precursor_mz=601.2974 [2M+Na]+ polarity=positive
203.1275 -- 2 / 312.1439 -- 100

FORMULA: C14H19N5O2
FRAGMENTS: 312.1439 C14H19N5NaO2+
INSTRUMENT: Bruker timsTOF Pro 2
COLLISION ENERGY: 20/40/60 eV combined
CCS: 239.6
